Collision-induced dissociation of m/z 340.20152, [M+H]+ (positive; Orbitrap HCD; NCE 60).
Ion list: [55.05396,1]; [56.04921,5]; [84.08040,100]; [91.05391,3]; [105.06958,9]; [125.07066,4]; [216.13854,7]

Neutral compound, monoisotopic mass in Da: 339.1947
Which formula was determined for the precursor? C20H26N3O2+
Main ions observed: 216.13854 C14H18NO+; 125.07066 C6H9N2O+; 105.06958 C8H9+; 84.08040 C5H10N+; 56.04921 C3H6N+
The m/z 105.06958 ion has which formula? C8H9+
From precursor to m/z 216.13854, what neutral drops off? C6H8N2O
Which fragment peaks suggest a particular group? 91.05391 = benzyl/tropylium; 84.08040 = tetrahydropyridinium (piperidine type)
What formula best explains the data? C20H25N3O2
Double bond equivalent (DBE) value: 10
Functional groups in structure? amide; benzene ring; piperidine; pyrimidine
Inferred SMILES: Cc1cc(C)nc(OC2CCCN(C(=O)CCc3ccccc3)C2)n1
